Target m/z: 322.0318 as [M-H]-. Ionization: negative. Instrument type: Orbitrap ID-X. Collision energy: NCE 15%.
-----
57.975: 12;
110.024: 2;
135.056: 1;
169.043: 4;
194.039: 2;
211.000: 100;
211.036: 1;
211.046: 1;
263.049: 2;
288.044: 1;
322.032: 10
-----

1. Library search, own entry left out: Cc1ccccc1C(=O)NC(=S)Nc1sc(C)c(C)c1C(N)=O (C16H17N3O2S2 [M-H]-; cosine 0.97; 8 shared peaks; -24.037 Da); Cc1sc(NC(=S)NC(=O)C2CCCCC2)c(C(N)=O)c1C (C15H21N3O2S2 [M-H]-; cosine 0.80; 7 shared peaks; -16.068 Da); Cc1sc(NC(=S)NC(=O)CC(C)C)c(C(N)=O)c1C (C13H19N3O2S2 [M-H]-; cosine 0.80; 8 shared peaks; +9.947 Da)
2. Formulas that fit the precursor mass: C8H20Cl2N3O2PS (0.0 ppm), C8H5F4N7O3 (+0.2 ppm), C12H9N3O8 (+0.3 ppm), C12H8F2N5O2P (+2.2 ppm), C13H13N3O3S2 (-2.3 ppm); 43 CHNOPSFCl formulas within 5 ppm
3. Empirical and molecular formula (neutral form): C13H13N3O3S2
4. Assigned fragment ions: 211.000 C8H7N2OS2-; 169.043 C7H9N2OS-; 57.975 CNS-
5. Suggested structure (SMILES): c1coc(C(=O)NC(=S)Nc2sc(C)c(C)c2C(N)=O)c1
